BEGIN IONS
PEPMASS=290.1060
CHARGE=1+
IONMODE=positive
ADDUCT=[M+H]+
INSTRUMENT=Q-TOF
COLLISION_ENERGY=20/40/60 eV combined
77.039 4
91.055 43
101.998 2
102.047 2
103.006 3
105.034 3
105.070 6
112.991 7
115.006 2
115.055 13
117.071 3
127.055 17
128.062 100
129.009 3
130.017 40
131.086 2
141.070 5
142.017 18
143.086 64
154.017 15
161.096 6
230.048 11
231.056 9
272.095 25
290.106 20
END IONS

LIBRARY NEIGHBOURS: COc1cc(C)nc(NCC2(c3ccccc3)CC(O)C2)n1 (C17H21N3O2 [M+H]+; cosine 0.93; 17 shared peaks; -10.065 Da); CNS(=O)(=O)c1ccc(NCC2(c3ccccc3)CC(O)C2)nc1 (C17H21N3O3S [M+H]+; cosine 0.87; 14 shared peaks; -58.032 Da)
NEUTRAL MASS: 289.0982
FORMULA: C15H16ClN3O
NEUTRAL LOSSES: H2O (water) to 272.095
RDBE: 9
SMILES: OC1CC(CNc2ncc(Cl)cn2)(c2ccccc2)C1
